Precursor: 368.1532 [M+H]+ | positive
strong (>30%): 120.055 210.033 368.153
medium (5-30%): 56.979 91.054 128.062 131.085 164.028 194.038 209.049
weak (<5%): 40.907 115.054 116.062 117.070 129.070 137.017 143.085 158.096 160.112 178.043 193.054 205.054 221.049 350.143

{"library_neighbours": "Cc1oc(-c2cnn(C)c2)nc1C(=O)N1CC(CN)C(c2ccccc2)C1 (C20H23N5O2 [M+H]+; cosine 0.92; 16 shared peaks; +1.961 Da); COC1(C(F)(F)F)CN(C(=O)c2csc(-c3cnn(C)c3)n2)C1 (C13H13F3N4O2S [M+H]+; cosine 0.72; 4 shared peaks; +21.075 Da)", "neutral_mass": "367.1467", "formula": "C19H21N5OS", "fragments": "164.028 C7H6N3S+, 131.085 C10H11+, 91.054 C7H7+", "groups": "amide, primary amine, benzene ring, pyrrolidine, pyrazole, thiazole", "smiles": "Cn1cc(-c2nc(C(=O)N3CC(CN)C(c4ccccc4)C3)cs2)cn1", "instrument": "Orbitrap ID-X", "collision_energy": "merged NCE 15/20/30/60"}
